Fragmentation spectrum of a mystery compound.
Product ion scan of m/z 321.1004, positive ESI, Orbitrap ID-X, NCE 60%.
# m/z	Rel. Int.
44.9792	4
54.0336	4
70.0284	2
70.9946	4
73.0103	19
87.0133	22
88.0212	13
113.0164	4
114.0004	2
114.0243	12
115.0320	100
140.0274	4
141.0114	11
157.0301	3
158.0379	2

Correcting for [M+H]+, the parent compound comes out at 321.1004 - 1.0073 = 320.0931 Da.
Of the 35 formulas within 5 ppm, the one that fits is C14H16N4O3S (-3.7 ppm, RDBE 9).
The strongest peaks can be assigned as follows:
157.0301 C5H7N3OS+, loss of C9H10NO2
141.0114 C5H5N2OS+, loss of C9H12N2O2
140.0274 C5H6N3S+, loss of C9H11NO3
115.0320 C4H7N2S+, loss of C10H10N2O3
114.0243 C4H6N2S+, loss of C10H11N2O3
113.0164 C4H5N2S+, loss of C10H12N2O3
We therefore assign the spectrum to COc1cccc(C=NNC(=O)c2sc(N)nc2C)c1OC, a compound of formula C14H16N4O3S.
